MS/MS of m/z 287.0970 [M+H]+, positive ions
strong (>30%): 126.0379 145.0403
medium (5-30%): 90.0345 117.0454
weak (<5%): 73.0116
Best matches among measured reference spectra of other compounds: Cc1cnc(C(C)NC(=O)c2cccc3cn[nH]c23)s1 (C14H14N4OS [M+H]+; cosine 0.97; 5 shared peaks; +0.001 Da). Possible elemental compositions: C12H21Cl2FO2 (-1.9 ppm), C14H14N4OS (+3.1 ppm), C11H12F2N4O3 (+6.9 ppm), C16H12F2N2O (-7.2 ppm); 39 CHNOPSFCl formulas within 10 ppm. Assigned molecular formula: C14H14N4OS. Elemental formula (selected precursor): C14H15N4OS+. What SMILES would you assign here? Cc1csc(C(C)NC(=O)c2cccc3cn[nH]c23)n1. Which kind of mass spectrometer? Bruker timsTOF Pro 2. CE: 40 eV.
